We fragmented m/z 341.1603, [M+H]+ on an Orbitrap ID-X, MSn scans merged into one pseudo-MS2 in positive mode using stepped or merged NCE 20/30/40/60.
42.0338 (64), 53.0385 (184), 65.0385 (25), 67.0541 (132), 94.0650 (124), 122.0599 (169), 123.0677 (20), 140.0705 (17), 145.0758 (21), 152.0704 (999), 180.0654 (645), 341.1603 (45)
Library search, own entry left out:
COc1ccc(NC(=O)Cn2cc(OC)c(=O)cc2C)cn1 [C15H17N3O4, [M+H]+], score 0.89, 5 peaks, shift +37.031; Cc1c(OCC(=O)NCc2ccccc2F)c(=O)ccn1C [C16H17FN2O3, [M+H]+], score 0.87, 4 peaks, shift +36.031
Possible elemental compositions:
C16H22F2N4S (-0.9 ppm), C18H20N4O3 (-1.5 ppm), C15H26F2O4S (+3.0 ppm), C15H29FO3S2 (-3.5 ppm), C18H23ClF2N2 (+3.6 ppm); 28 CHNOPSFCl formulas within 5 ppm
Q: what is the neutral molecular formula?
C18H20N4O3
Which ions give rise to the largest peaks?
180.0654 C9H10NO3+, 152.0704 C8H10NO2+, 122.0599 C7H8NO+
Q: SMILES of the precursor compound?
COc1cn(CC(=O)NCCc2nc3ccccc3[nH]2)c(C)cc1=O
Name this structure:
EiM08-43218
